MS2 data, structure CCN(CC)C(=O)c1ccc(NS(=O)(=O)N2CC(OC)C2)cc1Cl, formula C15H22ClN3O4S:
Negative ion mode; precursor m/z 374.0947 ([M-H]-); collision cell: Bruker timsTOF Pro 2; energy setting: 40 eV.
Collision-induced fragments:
77.9654[16] <NO2S->
189.1030[7] <C11H13N2O->
224.0721[100]
225.0794[59] <C11H14ClN2O->
316.0534[13] <C12H15ClN3O3S->
374.0952[16] <C15H21ClN3O4S->
CCS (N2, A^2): 190.0
